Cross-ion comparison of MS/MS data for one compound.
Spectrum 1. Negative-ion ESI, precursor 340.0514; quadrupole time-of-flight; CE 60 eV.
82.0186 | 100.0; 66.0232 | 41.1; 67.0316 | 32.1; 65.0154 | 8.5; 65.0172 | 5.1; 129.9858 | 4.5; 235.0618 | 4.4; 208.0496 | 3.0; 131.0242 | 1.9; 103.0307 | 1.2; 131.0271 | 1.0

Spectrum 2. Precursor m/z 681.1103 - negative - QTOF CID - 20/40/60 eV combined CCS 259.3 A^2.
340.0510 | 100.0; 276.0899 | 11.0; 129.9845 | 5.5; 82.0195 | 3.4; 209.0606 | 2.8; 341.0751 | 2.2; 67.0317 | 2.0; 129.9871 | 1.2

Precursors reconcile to 341.0587 from 340.0514 as [M-H]-, 341.0588 from 681.1103 as [2M-H]-.
Q: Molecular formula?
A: C15H11N5O3S
Q: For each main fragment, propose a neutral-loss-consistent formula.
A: from the [2M-H]- precursor, 340.0510 C15H10N5O3S-
Q: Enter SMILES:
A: O=S(=O)(Nc1ccc2nc(-c3ccccn3)oc2c1)c1c[nH]cn1
